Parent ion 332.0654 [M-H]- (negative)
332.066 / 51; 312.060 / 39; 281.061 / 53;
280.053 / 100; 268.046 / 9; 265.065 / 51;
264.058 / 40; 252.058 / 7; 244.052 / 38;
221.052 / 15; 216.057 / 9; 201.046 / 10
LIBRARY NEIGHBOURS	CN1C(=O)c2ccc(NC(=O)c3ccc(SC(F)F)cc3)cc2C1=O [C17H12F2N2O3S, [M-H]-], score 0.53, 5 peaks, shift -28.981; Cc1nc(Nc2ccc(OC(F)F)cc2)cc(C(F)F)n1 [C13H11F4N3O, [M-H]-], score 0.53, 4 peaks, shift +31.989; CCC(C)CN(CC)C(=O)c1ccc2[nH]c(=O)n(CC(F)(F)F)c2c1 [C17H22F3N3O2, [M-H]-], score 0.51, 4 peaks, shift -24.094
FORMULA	C16H10F3N3O2
FRAGMENTS	312.060 C16H8F2N3O2-, 281.061 C15H8FN3O2-, 280.053 C15H7FN3O2-, 265.065 C15H8FN3O-, 264.058 C15H7FN3O-
SMILES	c1cncc2nc(C=Cc3ccc(OC(F)F)c(F)c3)[nH]c(=O)c12
INSTRUMENT	Bruker timsTOF Pro 2
COLLISION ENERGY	40 eV
CCS	176.0
